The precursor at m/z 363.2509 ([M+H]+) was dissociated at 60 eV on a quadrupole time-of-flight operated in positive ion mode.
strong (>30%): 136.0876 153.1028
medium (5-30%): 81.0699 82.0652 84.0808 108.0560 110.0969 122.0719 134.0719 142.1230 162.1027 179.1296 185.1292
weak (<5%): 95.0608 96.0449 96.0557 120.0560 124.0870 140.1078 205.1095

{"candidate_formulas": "C18H30N6O2 (+1.7 ppm), C22H34O4 (-5.8 ppm), C16H29F3N6 (+8.4 ppm); 24 CHNOPSFCl formulas within 10 ppm", "formula": "C18H30N6O2", "precursor_ion": "C18H31N6O2+", "fragments": "153.1028 C8H13N2O+; 136.0876 C7H10N3+; 122.0719 C6H8N3+; 110.0969 C7H12N+; 108.0560 C5H6N3+", "smiles": "COCCN1CCC(NC(=O)N2CCCN(c3cccnn3)CC2)CC1"}
